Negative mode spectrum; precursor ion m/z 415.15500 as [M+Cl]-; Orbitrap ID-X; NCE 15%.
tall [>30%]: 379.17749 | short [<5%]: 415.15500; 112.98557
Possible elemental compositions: C18H25FN4O4 (-1.0 ppm), C12H26FN8O3P (+1.7 ppm), C21H24N4O3 (+2.0 ppm), C19H29N2O4P (-2.4 ppm), C19H26F2N4S (+2.6 ppm); 35 CHNOPSFCl formulas within 5 ppm. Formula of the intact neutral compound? C21H24N4O3. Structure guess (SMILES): CCC(=O)N1CCCN(C(=O)c2cccc(NC(=O)c3cccnc3)c2)CC1. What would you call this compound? N-[3-(4-propanoyl-1,4-diazepane-1-carbonyl)phenyl]pyridine-3-carboxamide.
